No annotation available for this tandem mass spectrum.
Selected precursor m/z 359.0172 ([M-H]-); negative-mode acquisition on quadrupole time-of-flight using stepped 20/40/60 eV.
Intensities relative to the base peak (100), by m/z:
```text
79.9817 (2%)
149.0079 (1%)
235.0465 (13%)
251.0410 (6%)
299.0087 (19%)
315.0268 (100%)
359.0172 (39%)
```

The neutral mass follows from [M-H]- as 359.0172 + 1.0073 = 360.0245 Da.
Neutral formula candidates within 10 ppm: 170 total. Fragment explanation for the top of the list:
C15H12Cl2F2N2O2 +0.2 ppm, 100%
C9H9F4N4O5P -0.5 ppm, 100%
C10H9ClF4N4O4 -1.0 ppm, 100%
C16H12N2O4S2 +1.7 ppm, 100%
Tied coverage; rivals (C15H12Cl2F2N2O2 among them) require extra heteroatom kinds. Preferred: C16H12N2O4S2, +1.7 ppm, RDBE 12.
MS2 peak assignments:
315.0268 C15H11N2O2S2-, loss of carbon dioxide (CO2)
299.0087 C15H9NO2S2-, loss of CH2NO2
Substructures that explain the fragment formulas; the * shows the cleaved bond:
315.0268 *c1cccc(-c2nc(-c3ccc(S(N)(=O)=O)cc3)cs2)c1
299.0087 *c1cccc(-c2nc(-c3ccc(S(*)(=O)=O)cc3)cs2)c1
Candidate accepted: NS(=O)(=O)c1ccc(-c2csc(-c3cccc(C(=O)O)c3)n2)cc1, C16H12N2O4S2.
